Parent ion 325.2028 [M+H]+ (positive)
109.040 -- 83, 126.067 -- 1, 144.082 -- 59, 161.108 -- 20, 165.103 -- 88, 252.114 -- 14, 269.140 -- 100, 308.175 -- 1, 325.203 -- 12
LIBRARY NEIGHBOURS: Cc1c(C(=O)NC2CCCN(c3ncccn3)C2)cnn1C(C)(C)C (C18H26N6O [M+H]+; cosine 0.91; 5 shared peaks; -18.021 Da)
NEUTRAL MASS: 324.1950
CANDIDATE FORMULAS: C19H24N4O (+1.6 ppm), C12H21FN10 (+6.3 ppm), C15H30ClFN2O2 (-7.6 ppm), C16H28N4OS (-8.8 ppm); 25 CHNOPSFCl formulas within 10 ppm
FORMULA: C19H24N4O
NEUTRAL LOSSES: C4H8 (butene) to 269.140
SMILES: Cc1c(C(=O)NCCc2c[nH]c3ccccc23)cnn1C(C)(C)C
NAME: 1-tert-butyl-N-[2-(1H-indol-3-yl)ethyl]-5-methyl-1H-pyrazole-4-carboxamide
INSTRUMENT: Bruker timsTOF Pro 2
COLLISION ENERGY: 20 eV
CCS: 179.0
